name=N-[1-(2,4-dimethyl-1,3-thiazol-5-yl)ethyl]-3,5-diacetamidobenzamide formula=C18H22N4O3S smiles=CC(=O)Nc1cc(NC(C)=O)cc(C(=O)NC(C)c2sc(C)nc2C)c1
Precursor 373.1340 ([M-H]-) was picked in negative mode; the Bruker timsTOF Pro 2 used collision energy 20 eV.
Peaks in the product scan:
191.0831:140[C10H11N2O2-] 192.0773:183[C9H10N3O2-] 234.0882:734[C11H12N3O3-] 260.1039:44[C13H14N3O3-] 373.1350:999[C18H21N4O3S-]
Collision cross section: 201.9
